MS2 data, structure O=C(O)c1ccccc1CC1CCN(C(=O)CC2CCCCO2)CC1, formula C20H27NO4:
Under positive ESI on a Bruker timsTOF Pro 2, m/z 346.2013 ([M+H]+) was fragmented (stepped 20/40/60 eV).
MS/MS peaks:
ms2 = [(81.0703, 32, "C6H9+"), (85.0287, 32, "C4H5O2+"), (85.0651, 124, "C5H9O+"), (115.0552, 42, "C9H7+"), (117.0708, 47, "C9H9+"), (127.0762, 40, "C7H11O2+"), (128.0628, 31, "C10H8+"), (129.0706, 195, "C10H9+"), (131.0861, 40, "C10H11+"), (135.0447, 61, "C8H7O2+"), (142.0781, 41, "C11H10+"), (155.0863, 98, "C12H11+"), (157.0658, 32, "C11H9O+"), (157.1018, 170, "C12H13+"), (167.0854, 51, "C13H11+"), (184.1127, 106, "C13H14N+"), (185.1016, 71), (202.1229, 179, "C13H16NO+"), (220.1337, 493, "C13H18NO2+"), (346.2015, 1000, "C20H28NO4+")]
